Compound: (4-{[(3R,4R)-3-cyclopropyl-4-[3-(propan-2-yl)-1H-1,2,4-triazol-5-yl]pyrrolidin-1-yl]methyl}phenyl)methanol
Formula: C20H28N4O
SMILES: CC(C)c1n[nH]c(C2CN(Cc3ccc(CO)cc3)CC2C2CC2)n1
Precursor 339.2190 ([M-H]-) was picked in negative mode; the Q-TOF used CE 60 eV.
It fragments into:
+++ [30-100%]:
176.119 [C10H14N3-]	160.088 [C9H10N3-]	174.104 [C10H12N3-]
++ [5-30%]:
161.096 [C11H13O-]	136.088 [C7H10N3-]	123.078 [C6H9N3-]
+ [0-5%]:
190.134 [C11H16N3-]	217.147 [C12H17N4-]	187.099 [C10H11N4-]	150.105 [C8H12N3-]
Ion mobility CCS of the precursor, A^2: 183.2
